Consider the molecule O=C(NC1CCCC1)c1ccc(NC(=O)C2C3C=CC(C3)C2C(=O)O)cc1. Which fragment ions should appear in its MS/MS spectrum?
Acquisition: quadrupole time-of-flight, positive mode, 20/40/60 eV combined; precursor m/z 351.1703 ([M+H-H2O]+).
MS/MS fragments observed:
77.038:3[C6H5+] 116.050:5[C8H6N+] 128.050:12[C9H6N+] 132.045:5[C8H6NO+] 144.045:4[C9H6NO+] 146.060:13[C9H8NO+] 172.040:12[C10H6NO2+] 174.056:45[C10H8NO2+] 199.051:2[C11H7N2O2+] 200.035:42[C11H6NO3+] 217.061:58[C11H9N2O3+] 285.124:100[C16H17N2O3+] 351.171:40[C21H23N2O3+]
CCS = 193.7
